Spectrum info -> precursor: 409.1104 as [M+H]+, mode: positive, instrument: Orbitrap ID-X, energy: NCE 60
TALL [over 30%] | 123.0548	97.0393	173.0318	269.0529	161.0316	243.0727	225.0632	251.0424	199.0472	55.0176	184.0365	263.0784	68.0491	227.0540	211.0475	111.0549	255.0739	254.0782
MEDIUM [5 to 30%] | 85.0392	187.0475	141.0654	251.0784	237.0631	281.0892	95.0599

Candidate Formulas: C16H17F5N4OS (-2.9 ppm), C14H11F3N10O2 (+3.1 ppm), C18H15F3N4O4 (-3.5 ppm), C19H19F2N2O4P (-4.7 ppm); 107 CHNOPSFCl formulas within 5 ppm
Formula: C18H15F3N4O4
Fragments: 269.0529 C12H8F3N2O2+; 173.0318 C7H4F3N2+; 161.0316 C6H4F3N2+; 123.0548 C6H7N2O+; 97.0393 C4H5N2O+
Groups: ketone; aniline nitrogen; carbamate; benzene ring; aryl fluoride
Name: Contezolid
Smiles: O=C1C=CN(c2c(F)cc(N3CC(CNc4ccon4)OC3=O)c(F)c2F)CC1
